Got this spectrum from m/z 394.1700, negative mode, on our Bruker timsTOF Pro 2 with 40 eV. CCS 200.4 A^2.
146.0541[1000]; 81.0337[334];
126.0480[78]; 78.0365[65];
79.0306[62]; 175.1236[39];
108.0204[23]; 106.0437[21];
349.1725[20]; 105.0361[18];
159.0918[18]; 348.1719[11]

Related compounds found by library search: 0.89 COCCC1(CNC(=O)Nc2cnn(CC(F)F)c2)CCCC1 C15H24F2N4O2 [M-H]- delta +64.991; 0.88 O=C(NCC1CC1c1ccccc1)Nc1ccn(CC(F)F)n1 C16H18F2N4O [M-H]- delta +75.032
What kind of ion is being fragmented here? [M+HCOO]-
Possible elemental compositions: C9H23ClF3N9 (+0.3 ppm), C19H25ClFN3 (-0.9 ppm), C17H21F2N5O (+1.1 ppm), C15H26F2N3O2P (-3.6 ppm), C14H28ClN5OS (+4.3 ppm); 39 CHNOPSFCl formulas within 10 ppm
What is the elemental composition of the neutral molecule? C17H21F2N5O
Which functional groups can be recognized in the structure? aniline nitrogen; urea; benzene ring; piperidine; pyrazole
Name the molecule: 3-[1-(2,2-difluoroethyl)-1H-pyrazol-4-yl]-1-(1-phenylpiperidin-3-yl)urea
Annotated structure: O=C(Nc1cnn(CC(F)F)c1)NC1CCCN(c2ccccc2)C1
